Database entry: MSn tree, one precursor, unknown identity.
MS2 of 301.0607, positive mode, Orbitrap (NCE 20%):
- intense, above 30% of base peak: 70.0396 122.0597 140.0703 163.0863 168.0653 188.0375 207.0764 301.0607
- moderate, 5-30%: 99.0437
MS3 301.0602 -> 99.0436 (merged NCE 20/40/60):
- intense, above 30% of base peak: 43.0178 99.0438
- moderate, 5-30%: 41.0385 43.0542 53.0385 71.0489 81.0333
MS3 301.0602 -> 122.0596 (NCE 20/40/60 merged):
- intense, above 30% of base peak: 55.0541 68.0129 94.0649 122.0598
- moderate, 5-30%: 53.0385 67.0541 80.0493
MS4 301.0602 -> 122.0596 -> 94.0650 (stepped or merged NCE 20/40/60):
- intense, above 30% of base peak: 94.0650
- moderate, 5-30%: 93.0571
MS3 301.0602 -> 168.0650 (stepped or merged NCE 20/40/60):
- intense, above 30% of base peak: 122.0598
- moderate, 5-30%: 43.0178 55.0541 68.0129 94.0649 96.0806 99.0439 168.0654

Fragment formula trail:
C10H13N4O5S+ -(C5H6N4O3S)-> C5H7O2+
C10H13N4O5S+ -(C3H5N3O4S)-> C7H8NO+ -(CO)-> C6H8N+
C10H13N4O5S+ -(C2H3N3O2S)-> C8H10NO3+
{"adduct": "[M+H]+", "formula": "C10H12N4O5S", "class": "Amino acids, peptides, and analogues", "smiles": "CC1(Cn2ccnn2)C(C(=O)O)N2C(=O)CC2S1(=O)=O", "name": "Tazobactam"}
